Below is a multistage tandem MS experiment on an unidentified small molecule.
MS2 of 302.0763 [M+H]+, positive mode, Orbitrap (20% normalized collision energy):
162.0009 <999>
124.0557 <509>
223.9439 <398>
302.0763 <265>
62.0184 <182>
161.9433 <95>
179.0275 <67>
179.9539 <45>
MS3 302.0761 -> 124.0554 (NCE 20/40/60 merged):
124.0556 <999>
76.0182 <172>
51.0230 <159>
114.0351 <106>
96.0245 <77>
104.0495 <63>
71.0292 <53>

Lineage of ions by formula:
C15H13FN3OS+ -(C8H6N2OS)-> C7H7FN+
Question: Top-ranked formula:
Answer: C15H12FN3OS
Question: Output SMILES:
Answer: c1(F)cccnc1C(C)NC(=O)c1ccc2ncsc2c1
